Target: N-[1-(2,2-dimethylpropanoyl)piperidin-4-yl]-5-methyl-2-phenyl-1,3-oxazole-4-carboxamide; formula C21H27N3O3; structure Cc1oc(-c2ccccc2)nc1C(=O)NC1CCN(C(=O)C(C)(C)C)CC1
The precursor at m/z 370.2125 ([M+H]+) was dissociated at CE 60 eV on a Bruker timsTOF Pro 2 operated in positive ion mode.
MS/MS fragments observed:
strong (>30%): 186.056 [C11H8NO2+] 144.045 [C9H6NO+] 116.050 [C8H6N+] 84.081 [C5H10N+]
medium (5-30%): 158.061 [C10H8NO+] 82.065 [C5H8N+]
weak (<5%): 185.074 89.039
